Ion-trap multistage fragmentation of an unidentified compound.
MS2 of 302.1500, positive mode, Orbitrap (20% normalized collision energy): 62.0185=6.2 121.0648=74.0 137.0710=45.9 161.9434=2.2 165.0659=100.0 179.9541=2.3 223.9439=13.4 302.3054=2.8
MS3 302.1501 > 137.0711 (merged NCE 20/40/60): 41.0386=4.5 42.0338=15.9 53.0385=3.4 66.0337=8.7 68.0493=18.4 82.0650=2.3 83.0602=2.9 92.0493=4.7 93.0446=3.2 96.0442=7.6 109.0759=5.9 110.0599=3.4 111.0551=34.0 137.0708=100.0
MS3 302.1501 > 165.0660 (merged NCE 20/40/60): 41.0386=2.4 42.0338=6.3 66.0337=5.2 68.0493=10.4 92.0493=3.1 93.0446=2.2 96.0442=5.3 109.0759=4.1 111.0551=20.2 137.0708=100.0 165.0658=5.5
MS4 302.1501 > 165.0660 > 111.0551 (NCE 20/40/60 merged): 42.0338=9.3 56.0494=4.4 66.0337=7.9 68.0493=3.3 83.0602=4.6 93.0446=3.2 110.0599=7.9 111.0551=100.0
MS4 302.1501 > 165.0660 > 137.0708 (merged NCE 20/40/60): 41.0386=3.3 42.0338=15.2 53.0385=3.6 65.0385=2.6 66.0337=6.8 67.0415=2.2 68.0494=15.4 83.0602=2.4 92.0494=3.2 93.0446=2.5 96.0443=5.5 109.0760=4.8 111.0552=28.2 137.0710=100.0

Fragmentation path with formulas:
C16H20N3O3+ -(C9H11NO2)-> C7H9N2O+
C16H20N3O3+ -(C8H11NO)-> C8H9N2O2+ -(C3H2O)-> C5H7N2O+
C16H20N3O3+ -(C8H11NO)-> C8H9N2O2+ -(CO)-> C7H9N2O+
Determine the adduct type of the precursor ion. [M+H]+
Formula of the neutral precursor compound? C16H19N3O3
Putative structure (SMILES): COc1ccc(CNC(=O)C(C)n2nc(C)ccc2=O)cc1
